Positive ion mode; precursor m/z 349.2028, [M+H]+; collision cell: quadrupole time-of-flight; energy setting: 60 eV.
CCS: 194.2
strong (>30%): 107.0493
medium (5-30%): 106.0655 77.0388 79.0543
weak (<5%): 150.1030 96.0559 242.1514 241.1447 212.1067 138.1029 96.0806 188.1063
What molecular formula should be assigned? C21H24N4O
Structure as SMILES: Oc1cccc(CNc2ccc(Cc3nnc4n3CCCCC4)cc2)c1
What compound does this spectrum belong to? 3-({[4-({5H,6H,7H,8H,9H-[1,2,4]triazolo[4,3-a]azepin-3-yl}methyl)phenyl]amino}methyl)phenol
